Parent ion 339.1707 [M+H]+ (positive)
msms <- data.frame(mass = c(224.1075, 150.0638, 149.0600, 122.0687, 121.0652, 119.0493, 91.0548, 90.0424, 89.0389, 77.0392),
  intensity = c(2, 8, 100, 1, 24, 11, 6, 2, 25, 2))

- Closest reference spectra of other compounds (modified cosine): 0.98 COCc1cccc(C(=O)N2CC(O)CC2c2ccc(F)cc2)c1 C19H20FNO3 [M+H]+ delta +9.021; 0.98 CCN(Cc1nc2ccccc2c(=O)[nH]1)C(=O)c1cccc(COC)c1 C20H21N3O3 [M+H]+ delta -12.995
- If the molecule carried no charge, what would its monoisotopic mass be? 338.1630
- Which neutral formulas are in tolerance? C20H22N2O3 (+1.1 ppm), C8H19F5N8O (+9.5 ppm), C12H23FN4O6 (+9.6 ppm); 45 CHNOPSFCl formulas within 10 ppm
- MolecularFormula: C20H22N2O3
- Exercise: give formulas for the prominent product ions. 149.0600 C9H9O2+, 121.0652 C8H9O+, 89.0389 C7H5+
- Structure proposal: COCc1cccc(C(=O)N(C)C2CCN(c3ccccc3)C2=O)c1
- Instrument: Bruker timsTOF Pro 2
- Which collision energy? 40 eV
- CCS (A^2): 185.5
